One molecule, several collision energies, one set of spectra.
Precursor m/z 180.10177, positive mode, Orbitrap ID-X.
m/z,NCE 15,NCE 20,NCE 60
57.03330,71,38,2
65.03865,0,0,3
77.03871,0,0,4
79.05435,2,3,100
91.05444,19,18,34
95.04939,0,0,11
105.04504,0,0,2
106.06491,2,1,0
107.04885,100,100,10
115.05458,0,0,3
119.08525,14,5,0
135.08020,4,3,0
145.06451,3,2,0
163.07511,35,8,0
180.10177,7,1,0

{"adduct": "[M+H]+", "fragments": "163.07511 C10H11O2+, 119.08525 C9H11+, 91.05444 C7H7+, 79.05435 C6H7+, 57.03330 C3H5O+", "formula": "C10H13NO2", "smiles": "CC(C(=O)O)C(N)c1ccccc1"}
